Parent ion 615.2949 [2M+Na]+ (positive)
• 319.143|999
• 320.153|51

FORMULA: C18H20N2O2
INSTRUMENT: Bruker timsTOF Pro 2
COLLISION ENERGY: 20 eV
CCS: 237.9
